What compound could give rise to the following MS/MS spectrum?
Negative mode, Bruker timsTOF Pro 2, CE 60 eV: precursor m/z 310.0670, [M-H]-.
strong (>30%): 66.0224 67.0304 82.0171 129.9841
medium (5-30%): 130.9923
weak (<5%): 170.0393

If [M-H]- is correct, the neutral compound is 310.0670 + 1.0073 = 311.0743 Da.
61 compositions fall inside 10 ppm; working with C13H14FN3O3S (+0.9 ppm; RDBE 8).
Assigned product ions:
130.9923 C3H3N2O2S-, loss of C10H10FNO
129.9841 C3H2N2O2S-, loss of C10H11FNO
67.0304 C3H3N2-, loss of C10H10FNO3S
66.0224 C3H2N2-, loss of C10H11FNO3S
Candidate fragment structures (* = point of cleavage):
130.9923 *S(=O)(=O)c1cn[nH]c1
129.9841 *S(=O)(=O)c1cn[nH]c1
67.0304 *c1cn[nH]c1
66.0224 *c1cn[nH]c1
The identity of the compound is O=S(=O)(Nc1ccc(F)cc1OCC1CC1)c1cn[nH]c1, formula C13H14FN3O3S.
